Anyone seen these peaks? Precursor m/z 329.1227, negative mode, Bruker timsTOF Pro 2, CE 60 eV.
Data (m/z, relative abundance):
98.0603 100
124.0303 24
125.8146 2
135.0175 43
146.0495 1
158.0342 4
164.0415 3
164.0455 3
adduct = [M-H]-
neutral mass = 330.1304
precursor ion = C14H16F3N4O2-
formula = C14H17F3N4O2
rdbe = 7
smiles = c1[nH]c(CNC(=O)C2(C(=O)NC3CC3)CCC2)nc1C(F)(F)F
